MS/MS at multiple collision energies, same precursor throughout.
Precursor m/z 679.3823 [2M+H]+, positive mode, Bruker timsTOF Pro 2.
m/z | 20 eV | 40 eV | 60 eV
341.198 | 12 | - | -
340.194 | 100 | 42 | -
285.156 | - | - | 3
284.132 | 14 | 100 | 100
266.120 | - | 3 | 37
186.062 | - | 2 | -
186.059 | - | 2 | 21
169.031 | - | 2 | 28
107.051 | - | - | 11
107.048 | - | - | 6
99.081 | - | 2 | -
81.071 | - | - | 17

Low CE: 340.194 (C18H30NO3S+) most intense. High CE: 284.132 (C14H22NO3S+) most intense.
{"fragments": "340.194 C18H30NO3S+; 284.132 C14H22NO3S+; 266.120 C14H20NO2S+; 186.059 C8H12NO2S+; 169.031 C8H9O2S+; 81.071 C6H9+", "formula": "C18H29NO3S", "smiles": "CC(C)(C)OC1CC(NCc2ccc(S(C)(=O)=O)cc2)C1(C)C"}
